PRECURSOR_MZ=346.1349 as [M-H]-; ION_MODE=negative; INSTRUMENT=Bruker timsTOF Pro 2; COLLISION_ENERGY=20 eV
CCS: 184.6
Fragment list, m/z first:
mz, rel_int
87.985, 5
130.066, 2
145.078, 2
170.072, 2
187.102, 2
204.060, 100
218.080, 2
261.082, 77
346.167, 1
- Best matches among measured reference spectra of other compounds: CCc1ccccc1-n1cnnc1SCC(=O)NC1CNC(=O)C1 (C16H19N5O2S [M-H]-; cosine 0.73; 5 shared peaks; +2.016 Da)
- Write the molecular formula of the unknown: C16H21N5O2S
- SMILES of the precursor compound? c1c(C)ccc(-n2cnnc2SCC(=O)NC(=O)NCCC)c1C
